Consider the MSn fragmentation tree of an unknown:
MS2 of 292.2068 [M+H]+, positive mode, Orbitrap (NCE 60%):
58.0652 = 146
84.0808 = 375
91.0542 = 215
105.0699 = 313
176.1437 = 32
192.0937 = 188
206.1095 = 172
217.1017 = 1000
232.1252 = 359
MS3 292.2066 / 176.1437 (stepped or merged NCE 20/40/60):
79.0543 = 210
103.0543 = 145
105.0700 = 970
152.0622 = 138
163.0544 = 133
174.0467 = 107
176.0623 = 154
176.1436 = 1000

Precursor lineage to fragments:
C21H26N+, minus C9H8 gives C12H18N+
Q: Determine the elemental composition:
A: C21H25N
Q: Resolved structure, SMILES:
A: CN(C)CCC=C1c2ccccc2C(C)(C)c2ccccc21
Q: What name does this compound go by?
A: Melitracen
